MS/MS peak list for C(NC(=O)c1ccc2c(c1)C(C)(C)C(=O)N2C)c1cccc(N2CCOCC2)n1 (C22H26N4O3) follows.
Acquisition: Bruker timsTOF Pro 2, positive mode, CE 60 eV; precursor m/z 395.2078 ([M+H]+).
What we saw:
<5%:
105.070, 117.070 [C9H9+]
5-30%:
130.066 [C9H8N+], 131.073 [C9H9N+], 146.097 [C10H12N+]
>30%:
159.068, 174.092 [C11H12NO+], 187.063, 202.087 [C12H12NO2+]
